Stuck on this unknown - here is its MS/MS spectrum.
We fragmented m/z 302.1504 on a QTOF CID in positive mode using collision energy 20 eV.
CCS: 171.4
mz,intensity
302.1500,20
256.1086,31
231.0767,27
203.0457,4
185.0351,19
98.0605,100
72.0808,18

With [M+H]+ as the ion type, we get M = 302.1504 - 1.0073 = 301.1431.
We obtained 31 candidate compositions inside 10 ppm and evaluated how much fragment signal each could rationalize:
C9H19N9OS -0.7 ppm, 100%
C16H19N3O3 +1.6 ppm, 100%
C14H24NO4P -3.9 ppm, 100%
C11H20ClN7O +4.4 ppm, 100%
C15H24ClNO3 -4.5 ppm, 100%
Tied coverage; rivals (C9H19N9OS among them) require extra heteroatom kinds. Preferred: C16H19N3O3, +1.6 ppm, RDBE 9.
Annotated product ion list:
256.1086 C14H14N3O2+, loss of ethanol (C2H6O)
231.0767 C12H11N2O3+, loss of pyrrolidine (C4H9N)
185.0351 C10H5N2O2+, loss of C6H15NO
98.0605 C5H8NO+, loss of C11H12N2O2
72.0808 C4H10N+, loss of C12H10N2O3
Which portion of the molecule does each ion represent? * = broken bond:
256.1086 *C(=O)c1[nH]c2ccccc2c1NC(=O)N1CCCC1
231.0767 *C(=O)Nc1c(C(=O)OCC)[nH]c2ccccc12
185.0351 *C(=O)Nc1c(C(*)=O)[nH]c2ccccc12
98.0605 *C(=O)N1CCCC1
Verdict: CCOC(=O)c1[nH]c2ccccc2c1NC(=O)N1CCCC1 (formula C16H19N3O3).
